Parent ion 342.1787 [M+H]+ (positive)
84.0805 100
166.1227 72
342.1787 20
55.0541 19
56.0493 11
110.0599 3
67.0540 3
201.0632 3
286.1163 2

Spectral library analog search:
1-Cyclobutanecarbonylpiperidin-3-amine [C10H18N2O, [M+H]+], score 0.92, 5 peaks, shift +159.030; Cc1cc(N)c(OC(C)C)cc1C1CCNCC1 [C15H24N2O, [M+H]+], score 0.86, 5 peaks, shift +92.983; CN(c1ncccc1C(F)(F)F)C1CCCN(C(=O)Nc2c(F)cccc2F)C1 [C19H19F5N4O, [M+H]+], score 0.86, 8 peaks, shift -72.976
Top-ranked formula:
C17H22F3N3O
What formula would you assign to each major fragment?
166.1227 C10H16NO+; 84.0805 C5H10N+; 55.0541 C4H7+
Predicted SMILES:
c1(C(F)(F)F)cccnc1N(C)C1CCCN(C(=O)CC2CC2)C1
Instrument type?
Orbitrap ID-X, MSn scans merged into one pseudo-MS2
Energy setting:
NCE 20/30/40/60 merged
